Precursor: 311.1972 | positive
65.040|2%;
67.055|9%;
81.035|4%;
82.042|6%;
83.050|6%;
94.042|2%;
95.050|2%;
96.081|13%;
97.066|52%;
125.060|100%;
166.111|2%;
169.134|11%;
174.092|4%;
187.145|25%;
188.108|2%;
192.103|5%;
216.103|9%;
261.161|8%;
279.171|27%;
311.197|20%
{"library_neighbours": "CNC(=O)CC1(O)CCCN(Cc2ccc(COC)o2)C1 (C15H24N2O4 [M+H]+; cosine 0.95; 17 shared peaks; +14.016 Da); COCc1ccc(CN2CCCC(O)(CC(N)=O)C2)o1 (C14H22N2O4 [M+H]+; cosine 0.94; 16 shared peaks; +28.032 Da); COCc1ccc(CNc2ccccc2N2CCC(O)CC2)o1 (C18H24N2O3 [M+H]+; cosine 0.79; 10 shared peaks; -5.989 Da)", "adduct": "[M+H]+", "candidate_formulas": "C16H26N2O4 (+2.1 ppm), C19H25F3 (-2.9 ppm), C15H31ClO4 (-3.8 ppm), C16H26F4O (-6.6 ppm), C11H24F2N6O2 (-9.5 ppm); 21 CHNOPSFCl formulas within 10 ppm", "formula": "C16H26N2O4", "precursor_ion": "C16H27N2O4+", "fragments": "279.171 C15H23N2O3+; 187.145 C9H19N2O2+; 125.060 C7H9O2+; 97.066 C6H9O+; 96.081 C6H10N+", "smiles": "COCc1ccc(CN2CCCC(O)(CC(=O)N(C)C)C2)o1", "name": "2-(3-hydroxy-1-{[5-(methoxymethyl)furan-2-yl]methyl}piperidin-3-yl)-N,N-dimethylacetamide", "instrument": "Bruker timsTOF Pro 2", "collision_energy": "20/40/60 eV combined"}
